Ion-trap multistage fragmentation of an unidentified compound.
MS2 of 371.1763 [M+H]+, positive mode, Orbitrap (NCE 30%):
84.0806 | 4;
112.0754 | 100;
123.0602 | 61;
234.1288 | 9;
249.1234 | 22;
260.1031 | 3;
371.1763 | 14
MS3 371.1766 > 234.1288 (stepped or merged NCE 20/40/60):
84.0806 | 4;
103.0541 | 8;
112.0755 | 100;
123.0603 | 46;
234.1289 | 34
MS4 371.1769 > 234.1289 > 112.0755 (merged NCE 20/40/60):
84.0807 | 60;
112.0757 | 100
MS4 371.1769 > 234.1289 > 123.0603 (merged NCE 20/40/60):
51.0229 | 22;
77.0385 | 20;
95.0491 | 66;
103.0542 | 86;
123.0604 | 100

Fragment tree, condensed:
C21H24FN2O3+ -(C7H7NO2)-> C14H17FNO+ -(C8H7F)-> C6H10NO+
C21H24FN2O3+ -(C7H7NO2)-> C14H17FNO+ -(C6H9NO)-> C8H8F+
{"formula": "C21H23FN2O3", "smiles": "CC(c1ccccc1F)N1CCC(C(=O)Nc2ccc3c(c2)OCO3)CC1"}
